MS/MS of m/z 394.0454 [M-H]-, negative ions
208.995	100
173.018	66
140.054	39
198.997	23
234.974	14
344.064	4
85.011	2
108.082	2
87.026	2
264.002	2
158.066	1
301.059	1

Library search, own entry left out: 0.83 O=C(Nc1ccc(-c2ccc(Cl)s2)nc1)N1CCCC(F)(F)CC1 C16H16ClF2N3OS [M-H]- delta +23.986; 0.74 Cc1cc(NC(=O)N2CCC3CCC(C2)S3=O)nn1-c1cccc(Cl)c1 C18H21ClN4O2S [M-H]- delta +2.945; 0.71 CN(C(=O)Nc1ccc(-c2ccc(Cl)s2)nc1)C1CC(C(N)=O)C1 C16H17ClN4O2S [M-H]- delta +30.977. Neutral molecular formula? C17H18ClN3O2S2. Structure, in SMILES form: O=C(Nc1ccc(-c2ccc(Cl)s2)nc1)N1CCC2CCC(C1)S2=O. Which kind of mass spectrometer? Bruker timsTOF Pro 2. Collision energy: 40 eV. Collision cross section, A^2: 195.6.
